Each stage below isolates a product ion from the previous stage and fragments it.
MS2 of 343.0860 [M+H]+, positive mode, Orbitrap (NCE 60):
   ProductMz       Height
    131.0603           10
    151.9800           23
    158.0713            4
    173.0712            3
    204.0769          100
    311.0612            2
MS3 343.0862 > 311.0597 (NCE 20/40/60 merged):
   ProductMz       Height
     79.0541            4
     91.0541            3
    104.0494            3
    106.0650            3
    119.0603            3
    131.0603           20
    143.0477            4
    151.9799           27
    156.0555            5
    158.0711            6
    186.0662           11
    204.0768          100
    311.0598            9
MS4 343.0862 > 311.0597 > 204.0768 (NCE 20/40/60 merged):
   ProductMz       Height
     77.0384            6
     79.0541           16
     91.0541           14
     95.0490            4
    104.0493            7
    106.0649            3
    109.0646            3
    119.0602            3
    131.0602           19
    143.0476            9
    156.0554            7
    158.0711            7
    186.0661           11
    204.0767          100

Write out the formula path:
C16H15N4O3S+ -(CH4O)-> C15H11N4O2S+
Molecular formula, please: C16H14N4O3S. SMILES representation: COC(=O)c1sccc1NC(=O)c1ncn(-c2ccc(C)cc2)n1.
